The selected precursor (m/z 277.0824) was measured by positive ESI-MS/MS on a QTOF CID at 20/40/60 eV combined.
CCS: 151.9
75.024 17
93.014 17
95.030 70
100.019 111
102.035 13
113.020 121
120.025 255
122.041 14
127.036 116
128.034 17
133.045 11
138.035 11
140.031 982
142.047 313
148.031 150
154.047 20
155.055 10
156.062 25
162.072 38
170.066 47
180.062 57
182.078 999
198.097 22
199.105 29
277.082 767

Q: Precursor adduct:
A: [M+H]+
Q: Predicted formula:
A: C11H14F2N2O2S
Q: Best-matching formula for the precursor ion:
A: C11H15F2N2O2S+
Q: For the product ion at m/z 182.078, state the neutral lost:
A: CH5NO2S
Q: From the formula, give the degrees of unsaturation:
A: 5
Q: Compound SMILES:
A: c1(N2CCC(NS(C)(=O)=O)C2)c(F)cccc1F
